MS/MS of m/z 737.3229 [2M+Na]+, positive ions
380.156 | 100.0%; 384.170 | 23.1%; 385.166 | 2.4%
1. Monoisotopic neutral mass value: 357.1664
2. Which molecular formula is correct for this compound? C17H22F3N3O2
3. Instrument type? Bruker timsTOF Pro 2
4. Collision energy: 20/40/60 eV combined
5. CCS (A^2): 264.2
